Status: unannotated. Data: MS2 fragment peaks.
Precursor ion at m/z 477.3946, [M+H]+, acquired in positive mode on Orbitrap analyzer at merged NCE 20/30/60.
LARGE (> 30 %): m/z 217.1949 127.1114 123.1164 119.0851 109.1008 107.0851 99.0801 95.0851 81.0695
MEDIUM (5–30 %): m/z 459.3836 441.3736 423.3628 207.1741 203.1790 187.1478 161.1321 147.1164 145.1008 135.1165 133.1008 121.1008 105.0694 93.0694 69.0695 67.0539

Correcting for [M+H]+, the parent compound comes out at 477.3946 - 1.0073 = 476.3873 Da.
12 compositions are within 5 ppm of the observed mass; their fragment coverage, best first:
C30H52O4 +1.6 ppm, 96%
C28H49FN4O -3.6 ppm, 96%
C31H48N4 -1.2 ppm, 75%
C31H53FS +4.5 ppm, 75%
Result: C30H52O4 (+1.6 ppm, RDBE 5). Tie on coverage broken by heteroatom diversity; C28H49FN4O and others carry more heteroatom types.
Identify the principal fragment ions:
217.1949 C16H25+, loss of C14H28O4
127.1114 C8H15O+, loss of C22H38O3
123.1164 C9H15+, loss of C21H38O4
119.0851 C9H11+, loss of C21H42O4
109.1008 C8H13+, loss of C22H40O4
107.0851 C8H11+, loss of C22H42O4
99.0801 C6H11O+, loss of C24H42O3
95.0851 C7H11+, loss of C23H42O4
81.0695 C6H9+, loss of C24H44O4
Parts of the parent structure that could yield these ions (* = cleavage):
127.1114 *C1(C)CCCC(C)(C)O1
Molecule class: Terpene glycosides
The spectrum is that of Panaxatriol, C30H52O4, SMILES CC1(C)CCCC(C)(C2CCC3(C)C2C(O)CC2C4(C)CCC(O)C(C)(C)C4C(O)CC23C)O1.
